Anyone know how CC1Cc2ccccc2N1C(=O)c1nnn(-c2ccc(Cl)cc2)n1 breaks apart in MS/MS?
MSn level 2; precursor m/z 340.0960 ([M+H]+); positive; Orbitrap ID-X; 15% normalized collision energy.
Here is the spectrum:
large, 30-100%: 126.0104; 159.0916; 160.0756 [C10H10NO+]; 185.0709; 312.0897; 340.0956 [C17H15ClN5O+]. medium, 5-30%: 134.0963 [C9H12N+]; 139.0057; 143.0603; 157.0760; 276.1133; 284.0950.
